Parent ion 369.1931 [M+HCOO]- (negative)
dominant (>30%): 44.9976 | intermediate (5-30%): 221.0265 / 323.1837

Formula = C19H24N4O
Smiles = c1cccc(-n2nc(C)c(C=NNC(=O)C3CCCCC3)c2C)c1
Instrument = Orbitrap ID-X
Collision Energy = NCE 15
